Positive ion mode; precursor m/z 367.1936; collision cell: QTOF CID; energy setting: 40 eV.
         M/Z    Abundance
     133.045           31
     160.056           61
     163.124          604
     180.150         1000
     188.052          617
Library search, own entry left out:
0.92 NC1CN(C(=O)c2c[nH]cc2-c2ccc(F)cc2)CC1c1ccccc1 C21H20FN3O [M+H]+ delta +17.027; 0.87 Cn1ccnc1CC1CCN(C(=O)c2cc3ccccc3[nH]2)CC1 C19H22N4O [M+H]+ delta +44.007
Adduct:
[M+H]+
Provide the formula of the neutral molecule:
C21H23FN4O
Sum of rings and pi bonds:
12
What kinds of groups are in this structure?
amide; benzene ring; piperidine; imidazole; aryl fluoride
Enter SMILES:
Cn1ccnc1CC1CCN(C(=O)c2c[nH]cc2-c2ccc(F)cc2)CC1
